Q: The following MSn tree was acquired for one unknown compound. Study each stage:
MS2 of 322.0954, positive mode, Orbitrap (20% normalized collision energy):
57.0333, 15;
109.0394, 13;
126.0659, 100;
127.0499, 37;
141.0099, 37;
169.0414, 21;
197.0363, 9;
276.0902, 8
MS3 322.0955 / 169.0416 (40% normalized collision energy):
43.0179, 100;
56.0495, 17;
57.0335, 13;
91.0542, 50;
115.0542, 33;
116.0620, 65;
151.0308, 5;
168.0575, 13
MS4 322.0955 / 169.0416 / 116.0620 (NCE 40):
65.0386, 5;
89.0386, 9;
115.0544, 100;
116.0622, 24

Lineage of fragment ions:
C15H17ClN3O3+, minus C6H7N3O2 gives C9H10ClO+, minus ClH2O gives C9H8+
Identify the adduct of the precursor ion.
[M+H]+
Q: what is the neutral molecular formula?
C15H16ClN3O3
Candidate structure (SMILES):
CCC(NC(=O)c1cc(C)[nH]n1)(C(=O)O)c1ccc(Cl)cc1
